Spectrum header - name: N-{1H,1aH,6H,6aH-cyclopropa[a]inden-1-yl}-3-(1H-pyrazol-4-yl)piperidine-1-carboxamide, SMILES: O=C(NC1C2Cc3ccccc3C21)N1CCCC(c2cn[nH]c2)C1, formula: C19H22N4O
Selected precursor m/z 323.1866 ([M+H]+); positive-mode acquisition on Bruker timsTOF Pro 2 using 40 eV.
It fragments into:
strong (>30%): 81.045 [C4H5N2+] 107.061 [C6H7N2+] 133.076 [C8H9N2+] 135.092 [C8H11N2+] 150.103 [C8H12N3+] 178.098 [C9H12N3O+]
medium (5-30%): 121.065
Collision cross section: 174.8
